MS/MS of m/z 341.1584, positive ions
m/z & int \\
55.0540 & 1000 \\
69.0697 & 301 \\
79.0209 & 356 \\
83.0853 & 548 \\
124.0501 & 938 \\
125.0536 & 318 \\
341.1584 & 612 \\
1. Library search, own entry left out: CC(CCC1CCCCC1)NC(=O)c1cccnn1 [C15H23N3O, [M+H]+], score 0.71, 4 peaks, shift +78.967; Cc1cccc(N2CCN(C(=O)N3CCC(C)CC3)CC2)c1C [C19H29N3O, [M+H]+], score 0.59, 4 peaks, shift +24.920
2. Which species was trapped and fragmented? [M+Na]+
3. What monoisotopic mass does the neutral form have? 318.1692
4. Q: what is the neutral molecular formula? C16H22N4O3
5. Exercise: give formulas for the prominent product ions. 124.0501 C5H6N3O+, 69.0697 C5H9+, 55.0540 C4H7+
6. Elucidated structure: COc1cc(C(=O)N2CCCC(C(=O)N3CCCC3)C2)ncn1
7. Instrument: Orbitrap ID-X
8. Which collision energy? 45% (normalized)
